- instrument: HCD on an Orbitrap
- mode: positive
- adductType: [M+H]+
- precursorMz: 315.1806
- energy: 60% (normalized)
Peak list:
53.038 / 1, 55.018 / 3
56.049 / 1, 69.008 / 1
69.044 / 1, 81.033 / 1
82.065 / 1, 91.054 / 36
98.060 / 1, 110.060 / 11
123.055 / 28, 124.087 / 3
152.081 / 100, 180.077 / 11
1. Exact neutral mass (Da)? 314.1743
2. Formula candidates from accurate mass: C9H26N6O4S (-1.0 ppm), C12H22F4N4O (+1.1 ppm), C17H22N4O2 (-3.0 ppm), C8H24FN8O2P (-3.4 ppm), C9H24ClFN8O (-3.9 ppm); 16 CHNOPSFCl formulas within 5 ppm
3. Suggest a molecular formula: C17H22N4O2
4. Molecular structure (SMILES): CCc1cc(=O)n(CC(=O)N(CC)Cc2ccccc2)c(N)n1
